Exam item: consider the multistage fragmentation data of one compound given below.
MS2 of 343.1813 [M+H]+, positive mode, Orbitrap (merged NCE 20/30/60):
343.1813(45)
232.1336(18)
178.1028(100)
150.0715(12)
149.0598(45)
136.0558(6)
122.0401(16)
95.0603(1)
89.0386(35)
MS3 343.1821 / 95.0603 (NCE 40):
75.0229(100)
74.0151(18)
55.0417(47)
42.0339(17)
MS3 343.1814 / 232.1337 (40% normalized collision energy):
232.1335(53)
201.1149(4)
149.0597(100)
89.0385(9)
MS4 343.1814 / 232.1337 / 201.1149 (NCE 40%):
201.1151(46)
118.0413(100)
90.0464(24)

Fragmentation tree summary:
C20H24FN2O2+, minus C15H17FO2 gives C5H7N2+
C20H24FN2O2+, minus C6H6FN gives C14H18NO2+, minus CH3O gives C13H15NO+
1. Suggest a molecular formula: C20H23FN2O2
2. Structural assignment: COCc1ccc(C(=O)NC2CCCN(c3ccccc3F)C2)cc1
